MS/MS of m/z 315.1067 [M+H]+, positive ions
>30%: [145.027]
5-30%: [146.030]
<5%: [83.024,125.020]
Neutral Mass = 314.0991
Candidate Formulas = C13H13F3N4O2 (+1.2 ppm), C11H10N10O2 (+1.9 ppm), C15H19FO4S (+2.0 ppm), C17H21Cl2F (-3.2 ppm), C11H12F6N4 (+8.9 ppm); 55 CHNOPSFCl formulas within 10 ppm
Formula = C13H13F3N4O2
Precursor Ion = C13H14F3N4O2+
Fragments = 145.027 C7H4F3+
Rdbe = 8
Groups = urea; benzene ring; aryl fluoride
Smiles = Cc1noc(CNC(=O)N(C)Cc2cc(F)c(F)c(F)c2)n1
Instrument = Bruker timsTOF Pro 2
Collision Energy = 40 eV
Ccs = 168.2
